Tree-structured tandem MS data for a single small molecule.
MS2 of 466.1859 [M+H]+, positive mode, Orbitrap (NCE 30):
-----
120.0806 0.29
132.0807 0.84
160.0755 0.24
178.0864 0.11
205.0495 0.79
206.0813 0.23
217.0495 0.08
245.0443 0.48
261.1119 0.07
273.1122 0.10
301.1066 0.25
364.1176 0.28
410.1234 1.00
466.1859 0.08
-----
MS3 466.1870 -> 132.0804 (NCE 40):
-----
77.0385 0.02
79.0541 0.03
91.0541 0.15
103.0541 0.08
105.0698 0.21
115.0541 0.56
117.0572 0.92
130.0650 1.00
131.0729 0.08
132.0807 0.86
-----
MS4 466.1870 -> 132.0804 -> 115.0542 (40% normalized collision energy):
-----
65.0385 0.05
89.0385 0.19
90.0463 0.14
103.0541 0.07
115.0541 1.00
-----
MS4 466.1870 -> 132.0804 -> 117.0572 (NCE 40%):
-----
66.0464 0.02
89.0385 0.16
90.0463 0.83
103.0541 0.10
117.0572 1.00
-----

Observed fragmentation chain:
C26H28NO7+ -(C17H18O7)-> C9H10N+ -(H3N)-> C9H7+
C26H28NO7+ -(C17H18O7)-> C9H10N+ -(CH3)-> C8H7N+
FORMULA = C26H27NO7
CLASS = Carboxylic acids and derivatives
SMILES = CC1(C)CCc2c(cc(OCC(=O)NC(Cc3ccccc3)C(=O)O)c3c(C)cc(=O)oc23)O1
